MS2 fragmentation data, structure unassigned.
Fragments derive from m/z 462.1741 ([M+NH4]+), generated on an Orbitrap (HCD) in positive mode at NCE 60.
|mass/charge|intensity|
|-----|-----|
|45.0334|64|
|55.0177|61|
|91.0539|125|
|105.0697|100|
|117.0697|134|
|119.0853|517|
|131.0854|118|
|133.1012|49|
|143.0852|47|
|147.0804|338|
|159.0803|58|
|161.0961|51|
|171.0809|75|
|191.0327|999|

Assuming [M+NH4]+, what neutral mass results? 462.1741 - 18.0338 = 444.1403 Da.
Formula: C24H25FO5S, -0.9 ppm, RDBE 12 (one of 135 candidates at 5 ppm).
Identify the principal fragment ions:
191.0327 C11H8FS+, loss of C13H21NO5
147.0804 C10H11O+, loss of C14H18FNO4S
119.0853 C9H11+, loss of C15H18FNO5S
117.0697 C9H9+, loss of C15H20FNO5S
91.0539 C7H7+, loss of C17H22FNO5S; benzyl/tropylium
Suggested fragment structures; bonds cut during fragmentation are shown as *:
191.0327 *Cc1ccc(-c2ccc(F)cc2)s1
91.0539 *c1ccc(C)c(*)c1
Any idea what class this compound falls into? Organooxygen compounds / Carbohydrates and carbohydrate conjugates
The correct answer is Canagliflozin, C24H25FO5S, SMILES Cc1ccc(C2OC(CO)C(O)C(O)C2O)cc1Cc1ccc(-c2ccc(F)cc2)s1.
